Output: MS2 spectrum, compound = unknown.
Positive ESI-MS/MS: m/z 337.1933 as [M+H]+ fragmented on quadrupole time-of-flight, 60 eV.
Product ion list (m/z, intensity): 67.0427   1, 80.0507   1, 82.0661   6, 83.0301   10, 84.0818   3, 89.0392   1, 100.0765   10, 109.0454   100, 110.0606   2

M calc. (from [M+H]+): 337.1933 - 1.0073 = 336.1860 Da
Elemental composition C18H25FN2O3 (+3.3 ppm, RDBE 7), picked from 33 formulas within 10 ppm.
Fragment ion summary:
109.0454 C7H6F+, loss of C11H20N2O3; fluorobenzyl
100.0765 C5H10NO+, loss of C13H16FNO2
84.0818 C5H10N+, loss of C13H16FNO3; tetrahydropyridinium (piperidine type)
82.0661 C5H8N+, loss of C13H18FNO3
Fragmentation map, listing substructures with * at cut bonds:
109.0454 *Cc1ccc(F)cc1
100.0765 *C1(O)CCCNC1
The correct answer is 3-{4-[(4-fluorophenyl)methoxy]piperidine-1-carbonyl}piperidin-3-ol, C18H25FN2O3, SMILES O=C(N1CCC(OCc2ccc(F)cc2)CC1)C1(O)CCCNC1.
Record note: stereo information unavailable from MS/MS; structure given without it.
